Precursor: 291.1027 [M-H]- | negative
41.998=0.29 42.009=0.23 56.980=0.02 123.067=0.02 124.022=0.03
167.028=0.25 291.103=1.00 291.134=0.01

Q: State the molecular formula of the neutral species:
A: C12H16N6OS
Q: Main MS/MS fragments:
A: 167.028 C7H7N2OS-; 41.998 CNO-
Q: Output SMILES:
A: CC(C)C(NC(=O)c1csc(C2CC2)n1)c1nn[nH]n1
Q: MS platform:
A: Orbitrap ID-X
Q: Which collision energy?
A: NCE 20/30/60 merged
